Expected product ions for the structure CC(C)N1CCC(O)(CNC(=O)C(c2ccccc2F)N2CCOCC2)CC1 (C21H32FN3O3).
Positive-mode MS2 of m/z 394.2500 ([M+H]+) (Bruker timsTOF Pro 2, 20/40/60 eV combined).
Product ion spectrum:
Tall, over 30%: m/z 194.0989 [C11H13FNO+], 394.2521 [C21H33FN3O3+]
Medium, 5 to 30%: m/z 123.0610, 376.2410 [C21H31FN3O2+]
Short, up to 5%: m/z 86.0970 [C5H12N+], 103.0550, 109.0456 [C7H6F+], 150.0722 [C9H9FN+], 292.1960 [C17H25FN2O+], 305.1671 [C17H22FN2O2+]
Collision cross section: 196.6
